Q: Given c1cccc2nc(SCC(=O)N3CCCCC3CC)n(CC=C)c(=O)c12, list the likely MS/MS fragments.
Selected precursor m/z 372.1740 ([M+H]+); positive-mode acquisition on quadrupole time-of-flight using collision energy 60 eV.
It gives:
mz <- c(132.0450, 162.0014, 112.1125, 219.0230, 77.0387, 191.0280, 105.0339, 104.0497)
intensity <- c(100.0, 10.2, 9.7, 9.4, 7.3, 7.2, 5.9, 5.1)
ann <- c(NA, "C8H4NOS+", "C7H14N+", NA, "C6H5+", "C9H7N2OS+", "C7H5O+", "C7H6N+")
CCS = 189.4
